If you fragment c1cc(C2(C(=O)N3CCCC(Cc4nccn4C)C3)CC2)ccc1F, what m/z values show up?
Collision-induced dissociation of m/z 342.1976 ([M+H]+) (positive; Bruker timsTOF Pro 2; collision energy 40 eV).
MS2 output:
above 30% of base peak:
135.061, 342.198
5-30%:
115.055, 180.150, 133.046
below 5%:
163.124, 109.045, 121.077
